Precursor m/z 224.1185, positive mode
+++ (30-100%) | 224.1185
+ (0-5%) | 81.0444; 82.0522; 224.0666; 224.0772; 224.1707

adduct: [M+H]+
candidate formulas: C14H13N3 (+1.2 ppm), C11H14FN3O (-3.9 ppm), C6H17N5O2S (+4.2 ppm)
formula: C14H13N3
precursor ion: C14H14N3+
smiles: n1cc2n(c1)C(c1ccc(C#N)cc1)CCC2
name: Fadrozole
instrument: Orbitrap ID-X
collision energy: NCE 20
